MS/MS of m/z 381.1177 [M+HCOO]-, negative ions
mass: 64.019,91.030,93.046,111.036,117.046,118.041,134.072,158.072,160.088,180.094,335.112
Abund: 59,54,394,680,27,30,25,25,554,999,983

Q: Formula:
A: C16H15F3N4O
Q: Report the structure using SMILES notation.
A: c1ccc(F)c(N2CCN(C(=O)Nc3cc(F)cc(F)c3)CC2)n1
Q: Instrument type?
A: Orbitrap ID-X, MSn scans merged into one pseudo-MS2
Q: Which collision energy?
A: NCE 20/30/40/60 merged
